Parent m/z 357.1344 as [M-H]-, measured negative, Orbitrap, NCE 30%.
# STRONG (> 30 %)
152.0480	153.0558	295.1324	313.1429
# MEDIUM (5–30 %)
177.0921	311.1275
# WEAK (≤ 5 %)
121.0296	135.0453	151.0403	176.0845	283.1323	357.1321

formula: C20H22O6
smiles: CC(C)=CCc1ccc(Oc2c(O)cc(C)cc2CO)c(C(=O)O)c1O
name: 2-Hydroxy-6-[2-hydroxy-6-(hydroxymethyl)-4-methyl-phenoxy]-3-(3-methylbut-2-enyl)benzoic acid
